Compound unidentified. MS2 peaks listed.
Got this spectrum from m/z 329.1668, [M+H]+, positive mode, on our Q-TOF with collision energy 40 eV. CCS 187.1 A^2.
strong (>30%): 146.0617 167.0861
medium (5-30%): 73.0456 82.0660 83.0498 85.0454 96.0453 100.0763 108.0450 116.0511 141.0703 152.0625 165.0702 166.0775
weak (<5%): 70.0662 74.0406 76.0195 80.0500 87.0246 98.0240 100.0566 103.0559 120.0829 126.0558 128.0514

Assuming [M+H]+, what neutral mass results? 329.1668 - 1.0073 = 328.1595 Da.
Formula: C19H21FN2O2, +2.5 ppm, RDBE 10 (one of 45 candidates at 10 ppm).
What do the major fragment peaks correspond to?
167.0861 C13H11+, loss of C6H11FN2O2
152.0625 C12H8+, loss of C7H14FN2O2
146.0617 C6H9FNO2+, loss of C13H13N
141.0703 C11H9+, loss of C8H13FN2O2
116.0511 C5H7FNO+, loss of C14H15NO
85.0454 C5H6F+, loss of C14H16N2O2
73.0456 C4H6F+, loss of C15H16N2O2
Here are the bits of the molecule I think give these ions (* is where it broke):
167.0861 *C1CC1c1ccc2ccccc2c1
152.0625 *CC(*)c1ccc2ccccc2c1
146.0617 *C(=O)N1CCC(F)(CO)C1
141.0703 *C(*)c1ccc2ccccc2c1
The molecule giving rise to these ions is O=C(NC1CC1c1ccc2ccccc2c1)N1CCC(F)(CO)C1 (C19H21FN2O2).
